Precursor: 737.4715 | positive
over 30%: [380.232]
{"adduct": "[2M+Na]+", "neutral_mass": "357.2416", "formula": "C21H31N3O2", "instrument": "Bruker timsTOF Pro 2", "collision_energy": "20/40/60 eV combined", "ccs": "273.8"}
